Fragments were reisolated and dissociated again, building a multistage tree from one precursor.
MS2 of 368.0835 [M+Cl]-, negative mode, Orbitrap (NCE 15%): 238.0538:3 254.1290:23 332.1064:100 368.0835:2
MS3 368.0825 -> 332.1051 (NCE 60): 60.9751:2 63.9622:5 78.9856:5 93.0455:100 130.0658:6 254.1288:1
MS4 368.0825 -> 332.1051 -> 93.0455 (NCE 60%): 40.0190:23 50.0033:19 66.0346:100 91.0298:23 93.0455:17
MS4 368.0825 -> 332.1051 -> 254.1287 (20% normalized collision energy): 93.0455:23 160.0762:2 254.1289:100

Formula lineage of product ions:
C16H19ClN3O3S- -(ClH)-> C16H18N3O3S- -(C11H13NO3S)-> C5H5N2-
C16H19ClN3O3S- -(ClH)-> C16H18N3O3S- -(CH2O2S)-> C15H16N3O-
Formula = C16H19N3O3S
Smiles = Cc1ccc(C)c(N(CC(=O)Nc2cccnc2)S(C)(=O)=O)c1
